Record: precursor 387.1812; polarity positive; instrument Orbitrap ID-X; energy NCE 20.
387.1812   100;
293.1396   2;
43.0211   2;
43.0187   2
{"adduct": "[M+H]+", "formula": "C23H22N4O2", "smiles": "CC1(C)CC(=O)C2=C(C1)Nc1nc(-c3ccccc3)nn1C2c1cccc(O)c1"}
